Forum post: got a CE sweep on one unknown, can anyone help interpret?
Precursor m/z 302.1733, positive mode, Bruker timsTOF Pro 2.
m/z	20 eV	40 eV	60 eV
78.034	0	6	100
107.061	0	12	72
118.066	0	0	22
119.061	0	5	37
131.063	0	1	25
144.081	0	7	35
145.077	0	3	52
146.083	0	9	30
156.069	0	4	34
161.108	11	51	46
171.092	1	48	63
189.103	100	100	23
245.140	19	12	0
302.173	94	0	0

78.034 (C5H4N+) becomes the base peak at high energy, while 189.103 (C11H13N2O+) holds that role at low energy.
Which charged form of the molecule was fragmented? [M+H]+
What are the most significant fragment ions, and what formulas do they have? 189.103 C11H13N2O+; 171.092 C11H11N2+; 161.108 C10H13N2+; 156.069 C10H8N2+; 146.083 C9H10N2+; 145.077 C9H9N2+; 144.081 C10H10N+; 131.063 C8H7N2+
Anyone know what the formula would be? C14H19N7O
SMILES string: CC1CN(c2ccccn2)CC1C(=O)NCc1nnnn1C
